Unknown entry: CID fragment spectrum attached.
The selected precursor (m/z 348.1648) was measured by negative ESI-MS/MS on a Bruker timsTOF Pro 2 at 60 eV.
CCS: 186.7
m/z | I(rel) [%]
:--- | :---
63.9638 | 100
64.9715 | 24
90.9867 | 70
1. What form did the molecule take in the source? [M-H]-
2. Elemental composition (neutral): C19H27NO3S
3. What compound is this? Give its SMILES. Cc1ccccc1C1(CNC(=O)C2CCS(=O)(=O)C2)CCCCC1
4. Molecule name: N-{[1-(2-methylphenyl)cyclohexyl]methyl}-1,1-dioxo-1lambda6-thiolane-3-carboxamide
